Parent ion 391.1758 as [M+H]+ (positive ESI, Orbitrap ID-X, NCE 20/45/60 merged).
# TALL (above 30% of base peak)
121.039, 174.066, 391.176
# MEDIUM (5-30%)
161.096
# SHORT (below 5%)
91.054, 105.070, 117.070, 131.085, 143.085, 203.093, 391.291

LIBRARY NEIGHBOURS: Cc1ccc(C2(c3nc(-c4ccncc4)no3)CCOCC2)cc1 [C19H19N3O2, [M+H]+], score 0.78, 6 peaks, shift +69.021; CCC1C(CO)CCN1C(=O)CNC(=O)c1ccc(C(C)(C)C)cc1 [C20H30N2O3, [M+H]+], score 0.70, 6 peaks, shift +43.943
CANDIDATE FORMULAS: C13H32FN4O2PS2 (-0.8 ppm), C16H23N8O2P (+0.9 ppm), C14H32ClFN4OS2 (-1.2 ppm), C22H22N4O3 (-1.7 ppm); 56 CHNOPSFCl formulas within 5 ppm
FORMULA: C22H22N4O3
FRAGMENTS: 174.066 C9H8N3O+, 161.096 C11H13O+, 143.085 C11H11+
SMILES: O=C(N1CC(c2nc(-c3ccncc3)no2)C1)C1(c2ccccc2)CCOCC1
